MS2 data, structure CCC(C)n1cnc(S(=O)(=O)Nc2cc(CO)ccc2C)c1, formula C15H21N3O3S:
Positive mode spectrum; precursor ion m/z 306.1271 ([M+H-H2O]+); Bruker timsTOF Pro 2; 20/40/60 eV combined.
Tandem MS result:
#mass, abundance
91.0546, 36
92.0619, 17
116.0043, 12
117.0578, 13
118.0653, 23
119.0733, 100
132.0811, 23
159.0921, 26
172.0667, 17
186.1028, 29
242.1651, 19
306.1275, 59
CCS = 170.8
